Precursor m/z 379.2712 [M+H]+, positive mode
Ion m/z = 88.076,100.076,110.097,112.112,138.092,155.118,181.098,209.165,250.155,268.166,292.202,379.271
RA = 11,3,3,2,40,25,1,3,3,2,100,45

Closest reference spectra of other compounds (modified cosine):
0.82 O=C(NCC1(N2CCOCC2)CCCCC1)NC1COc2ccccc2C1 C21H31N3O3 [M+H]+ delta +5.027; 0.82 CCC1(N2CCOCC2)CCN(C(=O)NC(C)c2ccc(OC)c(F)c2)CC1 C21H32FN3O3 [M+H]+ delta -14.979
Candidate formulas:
C20H34N4O3 (+2.2 ppm), C14H35N8O2P (+4.9 ppm), C17H38N4O3S (-6.7 ppm), C25H34N2O (-8.4 ppm); 21 CHNOPSFCl formulas within 10 ppm
Based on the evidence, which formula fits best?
C20H34N4O3
Which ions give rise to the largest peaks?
292.202 C16H26N3O2+; 155.118 C8H15N2O+; 138.092 C8H12NO+; 88.076 C4H10NO+
Determine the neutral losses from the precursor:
C4H9NO (morpholine) to 292.202
Total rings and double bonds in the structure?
6
Annotation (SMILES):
CCC1(N2CCOCC2)CCN(C(=O)NC2CC(=O)N(C3CC3C)C2)CC1
Instrument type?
Bruker timsTOF Pro 2
Collision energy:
20 eV
Collision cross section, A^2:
184.1
